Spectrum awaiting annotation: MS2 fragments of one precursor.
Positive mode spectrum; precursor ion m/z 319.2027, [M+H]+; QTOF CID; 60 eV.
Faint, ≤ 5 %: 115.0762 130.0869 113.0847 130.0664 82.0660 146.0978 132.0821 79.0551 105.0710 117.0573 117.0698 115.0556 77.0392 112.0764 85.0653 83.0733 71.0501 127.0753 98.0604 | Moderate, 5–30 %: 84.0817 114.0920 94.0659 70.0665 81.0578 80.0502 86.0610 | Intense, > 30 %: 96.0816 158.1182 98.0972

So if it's [M+H]+, the molecule itself is 319.2027 - 1.0073 = 318.1954 Da.
Accurate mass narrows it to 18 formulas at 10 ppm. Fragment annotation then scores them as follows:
C11H26N8OS +1.2 ppm, 96%
C18H26N2O3 +3.4 ppm, 100%
C12H27N6O2P +6.6 ppm, 96%
C13H24F2N6O -8.0 ppm, 96%
C18H26N2O3 (+3.4 ppm, RDBE 7) gives the best fit to the product ions.
Key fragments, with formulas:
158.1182 C8H16NO2+, loss of C10H11NO
114.0920 C6H12NO+, loss of C12H15NO2
98.0972 C6H12N+, loss of C12H15NO3
96.0816 C6H10N+, loss of C12H17NO3
94.0659 C6H8N+, loss of C12H19NO3
84.0817 C5H10N+, loss of C13H17NO3; tetrahydropyridinium (piperidine type)
81.0578 C5H7N+, loss of C13H20NO3
80.0502 C5H6N+, loss of C13H21NO3
70.0665 C4H8N+, loss of C14H19NO3
Assign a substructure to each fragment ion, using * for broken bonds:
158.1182 *CN1CCCC(OCCO)C1
98.0972 *CN1CCCC(*)C1
96.0816 *CN1CCCC(*)C1
94.0659 *CN1CCCC(*)C1
It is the C18H26N2O3 compound drawn as C1C(OCCO)CCCN1CC(=O)N1CCc2ccccc2C1.
